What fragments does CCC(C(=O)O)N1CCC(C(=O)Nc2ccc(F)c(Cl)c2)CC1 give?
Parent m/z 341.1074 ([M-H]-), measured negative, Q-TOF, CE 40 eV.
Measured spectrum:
#1 144.002[100]
#2 241.135[5]
#3 255.071[96]
#4 261.142[2]
#5 295.103[3]
#6 297.119[48]
CCS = 178.0
